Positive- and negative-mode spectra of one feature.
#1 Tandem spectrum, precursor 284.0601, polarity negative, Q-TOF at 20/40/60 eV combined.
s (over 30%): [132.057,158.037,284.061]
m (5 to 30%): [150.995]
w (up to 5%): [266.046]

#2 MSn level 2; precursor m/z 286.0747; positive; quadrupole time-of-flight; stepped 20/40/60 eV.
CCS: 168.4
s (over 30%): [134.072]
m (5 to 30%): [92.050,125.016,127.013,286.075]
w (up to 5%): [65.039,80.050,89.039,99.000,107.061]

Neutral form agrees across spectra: 285.0674 from 284.0601 as [M-H]-; 285.0674 from 286.0747 as [M+H]+.
FORMULA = C15H12ClN3O
FRAGMENTS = from the [M+H]+ precursor, 134.072 C7H8N3+, 125.016 C7H6Cl+, 89.039 C7H5+
SMILES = c1cc(CC(=O)Nc2nc3ccccc3[nH]2)ccc1Cl
